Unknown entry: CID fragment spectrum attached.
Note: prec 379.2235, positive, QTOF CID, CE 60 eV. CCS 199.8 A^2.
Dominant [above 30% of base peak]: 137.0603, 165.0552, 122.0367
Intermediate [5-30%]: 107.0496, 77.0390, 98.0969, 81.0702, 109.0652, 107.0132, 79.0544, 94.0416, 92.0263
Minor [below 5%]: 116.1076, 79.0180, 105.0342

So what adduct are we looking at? [M+H]+. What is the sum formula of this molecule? C20H30N2O5. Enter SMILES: COc1cc(OC)cc(C(=O)NC(C(=O)NC2CCCCC2O)C(C)C)c1. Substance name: 2-[(3,5-dimethoxyphenyl)formamido]-N-(2-hydroxycyclohexyl)-3-methylbutanamide.
